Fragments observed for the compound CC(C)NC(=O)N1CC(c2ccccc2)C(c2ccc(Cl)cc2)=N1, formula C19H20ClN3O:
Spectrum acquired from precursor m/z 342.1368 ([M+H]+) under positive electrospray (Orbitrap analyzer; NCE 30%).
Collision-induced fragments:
```text
138.0105 431 = C7H5ClN+
146.0599 999 = C9H8NO+
228.0574 30 = C14H11ClN+
257.0840 179 = C15H14ClN2+
283.0635 631 = C16H12ClN2O+
299.1306 22
300.0898 420 = C16H15ClN3O+
342.1364 146 = C19H21ClN3O+
```
